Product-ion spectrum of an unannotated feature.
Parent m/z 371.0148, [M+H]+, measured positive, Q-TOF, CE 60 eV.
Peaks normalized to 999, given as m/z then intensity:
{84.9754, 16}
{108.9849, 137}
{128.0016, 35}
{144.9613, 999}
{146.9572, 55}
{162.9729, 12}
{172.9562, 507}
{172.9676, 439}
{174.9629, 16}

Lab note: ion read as [M+H]+, so M = 371.0148 - 1.0073 = 370.0075 Da.
Accurate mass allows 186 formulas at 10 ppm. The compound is C14H12Cl2N4O2S (+4.7 ppm, 10 rings plus double bonds).
Explaining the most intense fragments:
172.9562 C7H3Cl2O+, loss of C7H10N4OS
144.9613 C6H3Cl2+, loss of C8H10N4O2S
Substructures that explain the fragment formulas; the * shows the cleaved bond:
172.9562 *C(=O)c1cc(Cl)cc(Cl)c1
144.9613 *c1cc(Cl)cc(Cl)c1
Annotation: O=C(c1cc(Cl)cc(Cl)c1)N1CCN(C(=O)c2cnns2)CC1, C14H12Cl2N4O2S
